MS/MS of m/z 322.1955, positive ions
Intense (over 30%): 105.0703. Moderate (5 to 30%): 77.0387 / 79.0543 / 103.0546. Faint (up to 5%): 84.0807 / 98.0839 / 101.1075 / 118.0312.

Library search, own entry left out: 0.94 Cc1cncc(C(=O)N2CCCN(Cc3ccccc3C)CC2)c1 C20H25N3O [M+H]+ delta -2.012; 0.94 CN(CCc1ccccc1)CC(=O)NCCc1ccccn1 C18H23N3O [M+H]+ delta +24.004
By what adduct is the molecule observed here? [M+H]+
Which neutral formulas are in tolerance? C12H22F3N7 (-2.0 ppm), C17H27N3OS (+2.3 ppm), C16H29ClFNO2 (+3.5 ppm), C15H29FNO3P (+4.1 ppm), C9H23F4N7O (-5.6 ppm); 19 CHNOPSFCl formulas within 10 ppm
What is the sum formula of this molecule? C17H27N3OS
Give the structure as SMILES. Cc1ccc(CSCC(=O)NCCN2CCN(C)CC2)cc1
What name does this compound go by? 2-{[(4-methylphenyl)methyl]sulfanyl}-N-[2-(4-methylpiperazin-1-yl)ethyl]acetamide
Instrument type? Bruker timsTOF Pro 2
Energy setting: 60 eV
CCS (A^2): 173.0
